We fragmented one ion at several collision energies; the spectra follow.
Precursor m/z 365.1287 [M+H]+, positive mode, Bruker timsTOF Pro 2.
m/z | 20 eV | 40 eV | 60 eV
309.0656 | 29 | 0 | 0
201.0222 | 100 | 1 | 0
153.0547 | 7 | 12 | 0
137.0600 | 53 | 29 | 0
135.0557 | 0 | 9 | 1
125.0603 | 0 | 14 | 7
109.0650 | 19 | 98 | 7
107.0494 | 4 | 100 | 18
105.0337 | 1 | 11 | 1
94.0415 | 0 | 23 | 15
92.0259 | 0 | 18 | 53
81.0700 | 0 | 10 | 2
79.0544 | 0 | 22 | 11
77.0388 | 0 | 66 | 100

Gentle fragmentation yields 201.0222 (C8H9O4S+) as the main ion, while stronger fragmentation makes 77.0388 (C6H5+) the main ion.
Fragments: 309.0656 C12H13N4O4S+; 201.0222 C8H9O4S+; 137.0600 C8H9O2+; 125.0603 C7H9O2+; 109.0650 C7H9O+; 107.0494 C7H7O+; 105.0337 C7H5O+; 94.0415 C4H4N3+
Formula: C16H20N4O4S
Smiles: COc1ccc(OC)c(S(=O)(=O)Nc2nn(C(C)(C)C)cc2C#N)c1
